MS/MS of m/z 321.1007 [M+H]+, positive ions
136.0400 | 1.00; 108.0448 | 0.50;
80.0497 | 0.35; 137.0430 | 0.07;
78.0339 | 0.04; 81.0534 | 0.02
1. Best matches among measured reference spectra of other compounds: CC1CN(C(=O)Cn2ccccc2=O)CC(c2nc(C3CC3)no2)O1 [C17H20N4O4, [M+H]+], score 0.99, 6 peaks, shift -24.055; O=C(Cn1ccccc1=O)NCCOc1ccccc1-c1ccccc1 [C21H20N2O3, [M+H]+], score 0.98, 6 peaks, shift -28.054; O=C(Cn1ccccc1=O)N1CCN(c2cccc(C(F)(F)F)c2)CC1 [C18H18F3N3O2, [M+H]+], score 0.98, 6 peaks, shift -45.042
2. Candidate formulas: C12H18FN2O5P (-1.0 ppm), C16H17ClN2O3 (+2.0 ppm), C17H12N4O3 (+7.8 ppm), C8H22FN4O2PS2 (+8.9 ppm); 75 CHNOPSFCl formulas within 10 ppm
3. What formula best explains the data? C16H17ClN2O3
4. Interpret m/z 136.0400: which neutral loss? C9H12ClNO
5. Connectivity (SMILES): CC(CNC(=O)Cn1ccccc1=O)Oc1ccc(Cl)cc1
6. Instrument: Bruker timsTOF Pro 2
7. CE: stepped 20/40/60 eV
8. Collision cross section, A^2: 167.2
